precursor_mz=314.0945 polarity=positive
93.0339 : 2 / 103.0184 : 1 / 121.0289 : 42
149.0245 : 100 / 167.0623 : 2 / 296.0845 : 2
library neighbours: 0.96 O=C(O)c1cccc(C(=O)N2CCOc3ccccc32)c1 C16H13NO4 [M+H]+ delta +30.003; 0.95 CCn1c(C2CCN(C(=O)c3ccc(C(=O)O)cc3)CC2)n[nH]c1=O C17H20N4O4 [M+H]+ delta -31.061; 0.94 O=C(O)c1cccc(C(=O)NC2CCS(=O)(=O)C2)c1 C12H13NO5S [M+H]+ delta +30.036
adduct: [M+H]+
formula: C16H12FN3O3
precursor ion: C16H13FN3O3+
fragments: 149.0245 C8H5O3+, 121.0289 C7H5O2+
smiles: Cn1c(NC(=O)c2cccc(C(=O)O)c2)nc2cc(F)ccc21
name: 3-[(5-fluoro-1-methyl-1H-1,3-benzodiazol-2-yl)carbamoyl]benzoic acid
instrument: Bruker timsTOF Pro 2
collision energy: 40 eV
ccs: 172.7
